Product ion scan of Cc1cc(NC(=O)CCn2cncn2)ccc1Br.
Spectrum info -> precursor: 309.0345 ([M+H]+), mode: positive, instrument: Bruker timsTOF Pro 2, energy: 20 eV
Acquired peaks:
70.0400:3;124.0509:7;161.0831:3;183.9749:3;211.9714:13;240.0027:100;309.0347:52
CCS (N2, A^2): 170.7
